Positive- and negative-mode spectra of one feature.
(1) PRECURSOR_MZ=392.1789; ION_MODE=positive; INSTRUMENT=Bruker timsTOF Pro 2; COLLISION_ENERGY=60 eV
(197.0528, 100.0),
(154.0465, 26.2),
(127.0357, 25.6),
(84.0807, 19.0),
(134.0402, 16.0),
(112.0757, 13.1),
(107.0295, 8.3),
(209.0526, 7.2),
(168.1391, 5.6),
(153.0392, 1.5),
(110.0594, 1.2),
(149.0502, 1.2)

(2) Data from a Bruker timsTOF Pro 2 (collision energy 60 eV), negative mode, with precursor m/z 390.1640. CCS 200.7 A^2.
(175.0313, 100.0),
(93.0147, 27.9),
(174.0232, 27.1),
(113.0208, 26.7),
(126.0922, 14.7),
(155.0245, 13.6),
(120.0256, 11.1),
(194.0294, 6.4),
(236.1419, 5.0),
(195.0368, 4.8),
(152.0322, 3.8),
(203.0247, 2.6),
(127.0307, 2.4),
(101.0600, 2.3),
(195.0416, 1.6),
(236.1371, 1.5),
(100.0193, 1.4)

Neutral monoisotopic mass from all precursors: 391.1716 from 392.1789 as [M+H]+; 391.1713 from 390.1640 as [M-H]-.
Q: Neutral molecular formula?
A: C20H23F2N3O3
Q: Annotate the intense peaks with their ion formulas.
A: from the [M+H]+ precursor, 197.0528 C9H7F2N2O+, 154.0465 C8H6F2N+, 134.0402 C8H5FN+, 112.0757 C6H10NO+, 84.0807 C5H10N+
Q: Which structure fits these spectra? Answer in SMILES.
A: c1(F)cccc(F)c1-c1coc(NC(=O)C2CCCN(C(=O)C(C)(C)C)C2)n1
